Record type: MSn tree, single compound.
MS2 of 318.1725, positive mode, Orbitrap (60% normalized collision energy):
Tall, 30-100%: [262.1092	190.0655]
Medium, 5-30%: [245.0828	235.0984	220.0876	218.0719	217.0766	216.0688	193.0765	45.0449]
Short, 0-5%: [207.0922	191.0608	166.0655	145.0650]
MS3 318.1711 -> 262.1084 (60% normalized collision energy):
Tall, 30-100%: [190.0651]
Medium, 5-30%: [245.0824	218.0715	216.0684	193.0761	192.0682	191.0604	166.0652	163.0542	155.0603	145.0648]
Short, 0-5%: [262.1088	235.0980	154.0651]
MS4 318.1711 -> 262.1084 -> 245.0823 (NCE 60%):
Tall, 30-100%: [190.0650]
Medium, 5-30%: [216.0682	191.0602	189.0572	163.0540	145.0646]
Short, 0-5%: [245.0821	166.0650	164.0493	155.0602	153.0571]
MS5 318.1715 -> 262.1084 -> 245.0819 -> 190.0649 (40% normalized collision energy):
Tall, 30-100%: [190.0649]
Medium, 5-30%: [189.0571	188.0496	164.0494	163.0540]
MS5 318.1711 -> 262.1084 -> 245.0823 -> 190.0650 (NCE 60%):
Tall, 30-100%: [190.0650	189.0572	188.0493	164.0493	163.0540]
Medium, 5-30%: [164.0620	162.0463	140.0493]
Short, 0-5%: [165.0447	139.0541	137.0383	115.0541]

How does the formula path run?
C19H20N5+ -(C4H8)-> C15H12N5+ -(H3N)-> C15H9N4+ -(CHN3)-> C14H8N+
C19H20N5+ -(C4H8)-> C15H12N5+ -(H3N)-> C15H9N4+ -(CHN3)-> C14H8N+
Q: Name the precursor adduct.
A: [M+H]+
Q: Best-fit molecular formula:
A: C19H19N5
Q: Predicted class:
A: Naphthalenes
Q: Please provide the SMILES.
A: CC(C)(C)n1nc(-c2cccc3ccccc23)c2c(N)ncnc21
